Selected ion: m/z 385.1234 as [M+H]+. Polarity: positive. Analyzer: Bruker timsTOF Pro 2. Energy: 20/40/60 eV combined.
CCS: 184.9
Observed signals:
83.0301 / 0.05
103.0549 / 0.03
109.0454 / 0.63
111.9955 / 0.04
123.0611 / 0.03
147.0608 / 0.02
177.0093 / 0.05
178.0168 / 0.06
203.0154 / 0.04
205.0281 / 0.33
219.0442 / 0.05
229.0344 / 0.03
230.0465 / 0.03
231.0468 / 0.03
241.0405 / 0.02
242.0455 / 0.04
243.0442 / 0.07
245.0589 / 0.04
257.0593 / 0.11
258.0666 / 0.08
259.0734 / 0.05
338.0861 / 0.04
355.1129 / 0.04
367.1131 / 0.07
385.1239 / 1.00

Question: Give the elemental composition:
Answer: C20H18ClFN4O
Question: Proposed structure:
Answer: n12ccc(Cl)cc1nc(N1CCC(CO)(Cc3ccc(F)cc3)C1)c2C#N
